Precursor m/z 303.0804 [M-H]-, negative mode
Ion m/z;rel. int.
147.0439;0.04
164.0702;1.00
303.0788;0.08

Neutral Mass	304.0882
Formula	C15H16N2O3S
Fragments	164.0702 C9H10NO2-, 147.0439 C9H7O2-
Class	Amino acids, peptides, and analogues
Groups	carboxylic acid, amide, benzene ring, thiazole
Smiles	C(C(=O)NC(Cc1ccccc1)C(=O)O)c1csc(C)n1
Name	EiM08-15093
Instrument	Orbitrap ID-X
Collision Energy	NCE 20
